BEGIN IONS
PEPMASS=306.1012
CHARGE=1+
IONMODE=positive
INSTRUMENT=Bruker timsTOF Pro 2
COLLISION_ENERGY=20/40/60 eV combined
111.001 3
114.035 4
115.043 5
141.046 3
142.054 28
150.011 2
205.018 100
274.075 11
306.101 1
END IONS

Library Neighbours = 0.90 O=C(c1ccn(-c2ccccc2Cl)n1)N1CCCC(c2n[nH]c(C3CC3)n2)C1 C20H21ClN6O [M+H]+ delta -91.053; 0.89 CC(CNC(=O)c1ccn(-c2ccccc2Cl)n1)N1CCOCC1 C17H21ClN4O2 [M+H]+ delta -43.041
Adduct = [M+H]+
Neutral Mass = 305.0931
Formula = C15H16ClN3O2
Fragments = 274.075 C14H13ClN3O+; 205.018 C10H6ClN2O+; 141.046 C9H5N2+
Smiles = COCC1(NC(=O)c2ccn(-c3ccc(Cl)cc3)n2)CC1
